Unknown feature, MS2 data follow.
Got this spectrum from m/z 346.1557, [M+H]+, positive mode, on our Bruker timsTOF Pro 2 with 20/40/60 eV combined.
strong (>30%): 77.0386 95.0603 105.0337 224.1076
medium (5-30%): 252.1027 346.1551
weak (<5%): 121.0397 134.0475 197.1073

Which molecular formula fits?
C21H19N3O2
SMILES:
c1ccccc1C(=O)NC(Cc1ccccc1)C(=O)Nc1cccnc1
